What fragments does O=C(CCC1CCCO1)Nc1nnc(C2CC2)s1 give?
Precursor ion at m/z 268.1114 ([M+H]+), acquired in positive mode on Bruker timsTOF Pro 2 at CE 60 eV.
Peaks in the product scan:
67.0419 [0.08]
68.0492 [0.23]
69.0083 [0.13]
71.0493 [0.09]
71.9905 [0.03]
75.0012 [1.00]
77.0382 [0.32]
79.0539 [0.80]
81.0333 [0.32]
81.0699 [0.71]
83.0481 [0.05]
84.9854 [0.06]
85.0284 [0.99]
91.0539 [0.04]
100.0215 [0.43]
109.0633 [0.04]
125.0174 [0.21]
127.0753 [0.04]
142.0437 [0.38]
Ion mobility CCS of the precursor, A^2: 159.2
